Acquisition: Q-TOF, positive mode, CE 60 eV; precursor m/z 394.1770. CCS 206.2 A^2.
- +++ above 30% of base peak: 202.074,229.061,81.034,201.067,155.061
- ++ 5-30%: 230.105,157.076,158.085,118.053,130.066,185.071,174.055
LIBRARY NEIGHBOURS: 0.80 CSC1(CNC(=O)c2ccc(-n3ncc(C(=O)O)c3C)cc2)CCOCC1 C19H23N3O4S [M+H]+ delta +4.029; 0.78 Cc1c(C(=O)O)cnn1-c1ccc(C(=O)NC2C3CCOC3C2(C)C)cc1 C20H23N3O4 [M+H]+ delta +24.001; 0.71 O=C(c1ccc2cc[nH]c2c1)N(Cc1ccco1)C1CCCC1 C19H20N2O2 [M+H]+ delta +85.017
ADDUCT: [M+H]+
NEUTRAL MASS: 393.1689
FORMULA: C22H23N3O4
FRAGMENTS: 229.061 C12H9N2O3+; 202.074 C11H10N2O2+; 201.067 C11H9N2O2+; 155.061 C10H7N2+; 81.034 C5H5O+
SMILES: c1(C(=O)N(Cc2ccco2)C2CC2)ccc(-n2ncc(C(=O)OCC)c2C)cc1
